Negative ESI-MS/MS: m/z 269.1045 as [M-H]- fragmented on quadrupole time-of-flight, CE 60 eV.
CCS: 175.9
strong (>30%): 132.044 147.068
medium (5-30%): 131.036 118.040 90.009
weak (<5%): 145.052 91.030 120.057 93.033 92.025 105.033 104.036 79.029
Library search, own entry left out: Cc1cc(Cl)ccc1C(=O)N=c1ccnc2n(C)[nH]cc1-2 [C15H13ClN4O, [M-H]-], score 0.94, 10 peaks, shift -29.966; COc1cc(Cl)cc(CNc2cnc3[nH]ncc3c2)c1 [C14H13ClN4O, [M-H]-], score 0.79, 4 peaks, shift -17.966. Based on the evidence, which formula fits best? C14H14N4O2. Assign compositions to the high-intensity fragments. 147.068 C7H7N4-; 145.052 C7H5N4-; 131.036 C6H3N4-; 118.040 C6H4N3-. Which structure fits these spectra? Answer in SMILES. Cc1cc(C(=O)N=c2ccnc3n(C)[nH]cc2-3)c(C)o1. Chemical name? 2,5-dimethyl-N-{1-methyl-1H,2H,4H-pyrazolo[3,4-b]pyridin-4-ylidene}furan-3-carboxamide.
